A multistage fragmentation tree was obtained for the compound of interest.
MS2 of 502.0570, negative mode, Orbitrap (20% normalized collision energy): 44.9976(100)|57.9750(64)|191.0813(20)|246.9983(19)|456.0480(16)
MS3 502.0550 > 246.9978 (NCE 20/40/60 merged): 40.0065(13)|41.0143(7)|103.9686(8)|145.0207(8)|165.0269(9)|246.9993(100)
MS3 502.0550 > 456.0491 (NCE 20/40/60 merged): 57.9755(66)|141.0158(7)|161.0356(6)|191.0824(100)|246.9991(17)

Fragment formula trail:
C19H18F2N3O7S2- -(CH2O2)-> C18H16F2N3O5S2-
- Selected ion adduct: [M+HCOO]-
- Provide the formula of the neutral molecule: C18H17F2N3O5S2
- SMILES: COc1ccc(CN(c2ncns2)S(=O)(=O)c2cc(F)c(CO)cc2F)c(OC)c1
